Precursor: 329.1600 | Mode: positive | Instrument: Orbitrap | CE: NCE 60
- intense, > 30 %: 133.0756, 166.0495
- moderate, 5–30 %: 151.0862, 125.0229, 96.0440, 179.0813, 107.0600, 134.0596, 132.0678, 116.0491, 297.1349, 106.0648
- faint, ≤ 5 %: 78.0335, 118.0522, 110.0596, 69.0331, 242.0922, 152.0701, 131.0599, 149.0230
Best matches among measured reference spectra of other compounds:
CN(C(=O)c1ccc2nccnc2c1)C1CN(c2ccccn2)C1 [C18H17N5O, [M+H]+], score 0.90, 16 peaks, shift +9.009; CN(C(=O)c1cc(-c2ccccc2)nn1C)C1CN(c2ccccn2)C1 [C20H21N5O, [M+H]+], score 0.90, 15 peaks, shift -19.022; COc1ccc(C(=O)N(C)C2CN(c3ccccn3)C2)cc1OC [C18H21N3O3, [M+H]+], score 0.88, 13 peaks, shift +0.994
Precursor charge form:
[M+H]+
Formula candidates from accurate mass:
C14H26F2O4S (+2.2 ppm), C17H20N4O3 (-2.5 ppm), C14H29FO3S2 (-4.5 ppm); 24 CHNOPSFCl formulas within 5 ppm
What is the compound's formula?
C17H20N4O3
Formula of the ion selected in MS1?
C17H21N4O3+
Inferred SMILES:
COc1cc(=O)n(C)cc1C(=O)N(C)C1CN(c2ccccn2)C1
